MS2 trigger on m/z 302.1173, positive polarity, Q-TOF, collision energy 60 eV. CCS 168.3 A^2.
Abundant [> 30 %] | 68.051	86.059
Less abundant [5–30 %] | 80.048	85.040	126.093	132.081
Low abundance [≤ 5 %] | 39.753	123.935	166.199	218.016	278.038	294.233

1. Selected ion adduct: [M+H]+
2. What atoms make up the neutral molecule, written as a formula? C12H19N3O4S
3. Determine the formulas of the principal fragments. 86.059 C4H8NO+, 85.040 C3H5N2O+, 68.051 C4H6N+
4. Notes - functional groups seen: alcohol, sulfonamide, pyrrolidine
5. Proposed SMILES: Cc1noc(C2CC(O)CN2S(=O)(=O)CCC2CC2)n1
6. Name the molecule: (3S,5R)-1-(2-cyclopropylethanesulfonyl)-5-(3-methyl-1,2,4-oxadiazol-5-yl)pyrrolidin-3-ol
